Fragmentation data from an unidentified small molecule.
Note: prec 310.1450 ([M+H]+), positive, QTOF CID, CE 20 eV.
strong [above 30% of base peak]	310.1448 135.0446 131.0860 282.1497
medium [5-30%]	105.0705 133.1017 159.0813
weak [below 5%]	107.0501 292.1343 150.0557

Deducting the [M+H]+ adduct from the precursor gives 310.1450 - 1.0073 = 309.1377 Da.
Searched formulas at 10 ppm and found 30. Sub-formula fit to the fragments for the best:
C19H19NO3 +4.0 ppm, 100%
C14H20ClN5O +6.7 ppm, 100%
C13H20N5O2P +7.3 ppm, 100%
Coverage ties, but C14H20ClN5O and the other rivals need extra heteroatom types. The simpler C19H19NO3 is right (+4.0 ppm; RDBE 11).
Observed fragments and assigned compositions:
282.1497 C18H20NO2+, loss of carbon monoxide (CO)
135.0446 C8H7O2+, loss of C11H13NO
133.1017 C10H13+, loss of C9H7NO3
131.0860 C10H11+, loss of C9H9NO3
105.0705 C8H9+, loss of C11H11NO3
Formula C19H19NO3 - structure Cc1cccc(C2(C(=O)NCc3ccc(C(=O)O)cc3)CC2)c1.
